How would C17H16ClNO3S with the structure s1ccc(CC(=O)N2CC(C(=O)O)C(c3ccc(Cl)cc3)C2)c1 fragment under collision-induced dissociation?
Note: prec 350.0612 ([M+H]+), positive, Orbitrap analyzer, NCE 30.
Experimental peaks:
Ion m/z: 97.0107, 154.0419, 163.0311, 179.0262, 180.0578, 208.0527, 226.0633, 350.0612
height: 82, 2, 10, 8, 8, 100, 94, 5
